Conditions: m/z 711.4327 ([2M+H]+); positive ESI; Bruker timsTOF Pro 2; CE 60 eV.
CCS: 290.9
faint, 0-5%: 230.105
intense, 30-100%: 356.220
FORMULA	C18H25N7O
GROUPS	amide, tertiary amine, piperidine, piperazine, pyrrolidine
SMILES	CN1CC2CCC(C1)N2C(=O)C1CCN(c2ccc3nncn3n2)CC1
